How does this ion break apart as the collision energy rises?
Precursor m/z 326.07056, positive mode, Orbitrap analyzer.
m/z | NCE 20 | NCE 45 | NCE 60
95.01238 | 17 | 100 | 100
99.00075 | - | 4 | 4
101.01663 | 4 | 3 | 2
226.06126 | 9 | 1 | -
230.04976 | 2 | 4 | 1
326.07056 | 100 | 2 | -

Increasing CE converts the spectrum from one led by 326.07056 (C15H12N5O2S+) to one led by 95.01238 (C5H3O2+).
Question: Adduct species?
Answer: [M+H]+
Question: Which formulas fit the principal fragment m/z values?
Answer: 95.01238 C5H3O2+
Question: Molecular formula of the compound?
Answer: C15H11N5O2S
Question: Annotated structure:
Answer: c1cc(NC(=O)c2ccco2)ccc1-c1nn2c(C)nnc2s1
